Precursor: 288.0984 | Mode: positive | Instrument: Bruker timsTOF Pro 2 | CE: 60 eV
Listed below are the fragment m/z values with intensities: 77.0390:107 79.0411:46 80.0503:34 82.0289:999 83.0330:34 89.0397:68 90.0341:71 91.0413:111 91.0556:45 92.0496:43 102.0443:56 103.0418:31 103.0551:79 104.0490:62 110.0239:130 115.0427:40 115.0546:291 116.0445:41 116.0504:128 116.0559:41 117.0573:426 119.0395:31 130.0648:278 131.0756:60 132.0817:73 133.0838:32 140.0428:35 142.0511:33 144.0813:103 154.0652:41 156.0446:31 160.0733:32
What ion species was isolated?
[M+H]+
Formulas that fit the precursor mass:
C14H13N3O4 (+1.8 ppm), C8H15F2N3O6 (-6.2 ppm), C9H22ClN3OS2 (+6.4 ppm), C8H22N3O2PS2 (+7.0 ppm), C10H19ClFNO5 (-8.6 ppm); 35 CHNOPSFCl formulas within 10 ppm
What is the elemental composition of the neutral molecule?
C14H13N3O4
From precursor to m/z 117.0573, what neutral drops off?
C6H7N2O4
Connectivity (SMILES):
Cc1cc(C(=O)N2CCCc3c2cccc3[N+](=O)[O-])on1
